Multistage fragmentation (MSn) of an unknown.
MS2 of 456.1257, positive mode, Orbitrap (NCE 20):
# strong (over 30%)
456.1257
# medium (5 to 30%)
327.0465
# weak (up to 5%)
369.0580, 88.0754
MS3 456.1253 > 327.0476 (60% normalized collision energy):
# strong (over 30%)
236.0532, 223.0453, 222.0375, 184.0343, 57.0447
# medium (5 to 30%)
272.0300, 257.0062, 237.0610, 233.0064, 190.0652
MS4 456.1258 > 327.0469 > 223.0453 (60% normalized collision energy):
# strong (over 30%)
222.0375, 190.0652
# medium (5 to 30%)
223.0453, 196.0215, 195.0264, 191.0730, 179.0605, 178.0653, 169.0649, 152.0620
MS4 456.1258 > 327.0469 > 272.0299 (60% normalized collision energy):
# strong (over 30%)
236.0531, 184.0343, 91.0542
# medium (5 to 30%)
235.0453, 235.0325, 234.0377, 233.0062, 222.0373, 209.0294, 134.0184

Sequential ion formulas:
C22H23ClN5O2S+ -(C6H11NO2)-> C16H12ClN4S+ -(C2H3ClN3)-> C14H9NS+
C22H23ClN5O2S+ -(C6H11NO2)-> C16H12ClN4S+ -(CHN3)-> C15H11ClNS+
What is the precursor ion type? [M+H]+. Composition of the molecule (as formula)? C22H22ClN5O2S. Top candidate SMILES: Cc1nnc2n1-c1sc(CCC(=O)N3CCOCC3)cc1C(c1ccccc1Cl)=NC2. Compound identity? Apafant.
